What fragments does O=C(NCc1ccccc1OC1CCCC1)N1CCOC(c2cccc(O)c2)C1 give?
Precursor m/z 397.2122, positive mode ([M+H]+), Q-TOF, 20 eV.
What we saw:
s, >30%: [175.1123 107.0496 329.1502 223.1085]
m, 5-30%: [180.1026 397.2131 206.0818 235.1085]
Ion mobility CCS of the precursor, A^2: 200.8
